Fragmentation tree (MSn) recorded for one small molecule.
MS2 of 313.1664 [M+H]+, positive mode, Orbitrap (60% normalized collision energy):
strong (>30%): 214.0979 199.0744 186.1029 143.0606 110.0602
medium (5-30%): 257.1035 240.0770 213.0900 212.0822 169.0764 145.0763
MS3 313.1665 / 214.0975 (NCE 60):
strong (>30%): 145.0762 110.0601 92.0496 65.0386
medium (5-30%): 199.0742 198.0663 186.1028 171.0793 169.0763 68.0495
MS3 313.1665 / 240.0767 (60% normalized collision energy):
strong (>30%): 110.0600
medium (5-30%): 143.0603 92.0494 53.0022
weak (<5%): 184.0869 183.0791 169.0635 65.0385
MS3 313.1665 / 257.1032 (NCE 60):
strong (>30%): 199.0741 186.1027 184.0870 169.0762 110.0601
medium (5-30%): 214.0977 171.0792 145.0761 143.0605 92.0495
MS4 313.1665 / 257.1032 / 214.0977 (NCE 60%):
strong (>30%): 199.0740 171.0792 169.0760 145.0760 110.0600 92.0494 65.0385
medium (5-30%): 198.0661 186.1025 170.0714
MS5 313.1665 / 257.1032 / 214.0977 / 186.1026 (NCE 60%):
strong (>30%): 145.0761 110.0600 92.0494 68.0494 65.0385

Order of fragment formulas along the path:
C17H21N4O2+, minus C5H9NO gives C12H12N3O+
C17H21N4O2+, minus C4H11N gives C13H10N3O2+
C17H21N4O2+, minus C4H8 gives C13H13N4O2+, minus CHNO gives C12H12N3O+, minus CO gives C11H12N3+
- Give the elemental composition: C17H20N4O2
- Tentative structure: Cn1c(C(=O)NC(C)CC)cc2c(=O)n3cccc(C)c3nc21
